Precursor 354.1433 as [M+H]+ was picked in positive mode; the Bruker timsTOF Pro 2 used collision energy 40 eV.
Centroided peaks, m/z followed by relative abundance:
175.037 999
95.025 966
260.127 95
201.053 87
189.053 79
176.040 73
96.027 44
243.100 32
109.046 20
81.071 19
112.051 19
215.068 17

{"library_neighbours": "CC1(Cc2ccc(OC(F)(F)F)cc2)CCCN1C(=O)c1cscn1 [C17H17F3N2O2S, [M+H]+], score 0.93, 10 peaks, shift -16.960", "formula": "C17H18F3N3O2", "fragments": "260.127 C13H17F3NO+, 243.100 C13H14F3O+, 201.053 C10H8F3O+, 189.053 C9H8F3O+, 175.037 C8H6F3O+", "groups": "amide, benzene ring, pyrrolidine, pyrazole, trifluoromethyl", "name": "4-(2-methyl-2-{[4-(trifluoromethoxy)phenyl]methyl}pyrrolidine-1-carbonyl)-1H-pyrazole", "smiles": "CC1(Cc2ccc(OC(F)(F)F)cc2)CCCN1C(=O)c1cn[nH]c1"}
